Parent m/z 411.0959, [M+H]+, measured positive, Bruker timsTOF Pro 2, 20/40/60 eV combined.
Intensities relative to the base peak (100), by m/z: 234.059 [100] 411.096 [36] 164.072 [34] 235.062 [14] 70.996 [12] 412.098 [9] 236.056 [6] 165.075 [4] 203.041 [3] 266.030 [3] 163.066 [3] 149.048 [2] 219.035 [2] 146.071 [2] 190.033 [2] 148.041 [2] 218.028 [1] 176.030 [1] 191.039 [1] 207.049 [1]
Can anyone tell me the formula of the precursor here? C20H19N4O2S2+
Which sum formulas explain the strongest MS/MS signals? 234.059 C12H12NO2S+
Give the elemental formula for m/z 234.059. C12H12NO2S+
Product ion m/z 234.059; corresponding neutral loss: C8H7N3S
What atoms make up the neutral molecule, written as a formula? C20H18N4O2S2
Which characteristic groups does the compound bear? methoxy, thioether, benzene ring, thiazole
Best-matching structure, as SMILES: COc1ccc(-c2nc(CSc3ncn(-c4ccccc4)n3)cs2)cc1OC
Exam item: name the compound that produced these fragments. 3-({[2-(3,4-dimethoxyphenyl)-1,3-thiazol-4-yl]methyl}sulfanyl)-1-phenyl-1H-1,2,4-triazole
